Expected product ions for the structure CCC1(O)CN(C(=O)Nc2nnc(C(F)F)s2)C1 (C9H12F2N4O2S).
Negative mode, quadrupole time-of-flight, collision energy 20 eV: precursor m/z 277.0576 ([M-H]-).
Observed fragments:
strong (>30%): 221.031 277.058
medium (5-30%): 108.980 109.988 125.072 143.016 149.994 167.070 168.078 257.051
weak (<5%): 157.044 234.052
Ion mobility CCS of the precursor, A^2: 160.7
